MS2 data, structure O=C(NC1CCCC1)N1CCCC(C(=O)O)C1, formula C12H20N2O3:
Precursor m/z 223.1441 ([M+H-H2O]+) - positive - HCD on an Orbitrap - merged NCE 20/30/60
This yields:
56.0493:381
69.0697:170
84.0807:999
95.0126:326
112.0757:337
155.0813:794
223.1438:476
